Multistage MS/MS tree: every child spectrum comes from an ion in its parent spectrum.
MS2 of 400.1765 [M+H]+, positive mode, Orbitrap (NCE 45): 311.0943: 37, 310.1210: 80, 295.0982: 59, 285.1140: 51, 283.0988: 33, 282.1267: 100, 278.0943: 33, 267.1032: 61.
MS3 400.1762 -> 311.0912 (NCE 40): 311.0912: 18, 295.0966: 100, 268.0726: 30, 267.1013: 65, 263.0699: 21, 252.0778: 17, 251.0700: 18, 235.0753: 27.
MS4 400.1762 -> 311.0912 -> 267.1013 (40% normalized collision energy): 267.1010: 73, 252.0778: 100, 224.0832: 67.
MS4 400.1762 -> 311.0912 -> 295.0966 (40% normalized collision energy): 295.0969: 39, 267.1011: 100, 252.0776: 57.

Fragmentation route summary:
C22H26NO6+ -(C4H11NO)-> C18H15O5+ -(CO2)-> C17H15O3+
C22H26NO6+ -(C4H11NO)-> C18H15O5+ -(O)-> C18H15O4+
Formula: C22H25NO6
Class: Hydrocarbon derivatives > Tropones
Np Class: Alkaloids > Tyrosine alkaloids
Name: colchicine
Smiles: COc1cc2c(c(OC)c1OC)-c1ccc(OC)c(=O)cc1C(NC(C)=O)CC2
Main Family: Colchicaceae
